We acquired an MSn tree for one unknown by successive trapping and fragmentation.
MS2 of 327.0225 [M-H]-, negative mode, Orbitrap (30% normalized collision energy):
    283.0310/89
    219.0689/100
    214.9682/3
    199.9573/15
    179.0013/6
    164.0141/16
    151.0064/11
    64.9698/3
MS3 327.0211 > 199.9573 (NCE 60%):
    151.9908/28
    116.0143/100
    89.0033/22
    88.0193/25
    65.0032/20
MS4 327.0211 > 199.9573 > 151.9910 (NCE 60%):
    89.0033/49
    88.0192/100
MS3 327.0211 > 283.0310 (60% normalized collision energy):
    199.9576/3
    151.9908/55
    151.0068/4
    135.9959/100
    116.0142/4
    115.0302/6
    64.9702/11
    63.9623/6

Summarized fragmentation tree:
C13H12ClN2O4S- -(C6H9NO2)-> C7H3ClNO2S- -(OS)-> C7H3ClNO-
C13H12ClN2O4S- -(CO2)-> C12H12ClN2O2S-
Q: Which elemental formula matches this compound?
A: C13H13ClN2O4S
Q: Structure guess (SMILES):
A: Clc1cc(S(=O)(=O)N2CC(C)C(C(=O)O)C2)ccc1C#N
